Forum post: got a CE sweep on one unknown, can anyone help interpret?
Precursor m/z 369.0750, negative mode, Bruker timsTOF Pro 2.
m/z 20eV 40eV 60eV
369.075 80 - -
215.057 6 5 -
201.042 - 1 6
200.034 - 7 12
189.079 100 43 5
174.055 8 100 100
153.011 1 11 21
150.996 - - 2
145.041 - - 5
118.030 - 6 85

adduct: [M-H]-
fragments: 189.079 C9H9N4O-, 153.011 C8H6ClO-
formula: C18H15ClN4O3
smiles: COc1ccccc1-c1nnc(NC(=O)C2Cc3cc(Cl)ccc3O2)[nH]1
